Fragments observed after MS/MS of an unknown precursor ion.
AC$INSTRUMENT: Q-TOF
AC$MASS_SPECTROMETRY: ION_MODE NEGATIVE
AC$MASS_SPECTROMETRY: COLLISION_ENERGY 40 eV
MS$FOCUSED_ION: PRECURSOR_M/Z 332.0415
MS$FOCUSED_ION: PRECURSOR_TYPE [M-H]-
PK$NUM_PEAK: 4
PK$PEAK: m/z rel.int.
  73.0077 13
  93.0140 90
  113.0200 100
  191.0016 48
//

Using [M-H]-, the arithmetic 332.0415 + 1.0073 gives 333.0488 Da for M.
My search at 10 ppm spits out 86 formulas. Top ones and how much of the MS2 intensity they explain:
C11H7F4N5O3 +0.8 ppm, 100%
C9H9F6N5S +1.5 ppm, 100%
C16H10ClF2N3O +2.2 ppm, 100%
C8H8F5N5O4 -2.6 ppm, 100%
Peak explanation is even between C16H10ClF2N3O and C11H7F4N5O3. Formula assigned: C16H10ClF2N3O (+2.2 ppm, RDBE 12).
Fragment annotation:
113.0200 C6H3F2-, loss of C10H6ClN3O
93.0140 C6H2F-, loss of C10H7ClFN3O
73.0077 C6H-, loss of C10H8ClF2N3O
Substructure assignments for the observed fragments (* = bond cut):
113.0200 *c1cc(F)cc(F)c1
Answer: N-[4-chloro-2-(1H-pyrazol-1-yl)phenyl]-3,5-difluorobenzamide; C16H10ClF2N3O; O=C(Nc1ccc(Cl)cc1-n1cccn1)c1cc(F)cc(F)c1
